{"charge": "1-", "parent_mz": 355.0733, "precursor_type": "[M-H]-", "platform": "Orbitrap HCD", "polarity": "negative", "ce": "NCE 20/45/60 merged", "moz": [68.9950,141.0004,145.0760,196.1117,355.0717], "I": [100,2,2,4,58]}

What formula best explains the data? C16H15F3N2O2S
What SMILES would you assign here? CCc1ccccc1NC(=NS(=O)(=O)c1ccccc1)C(F)(F)F
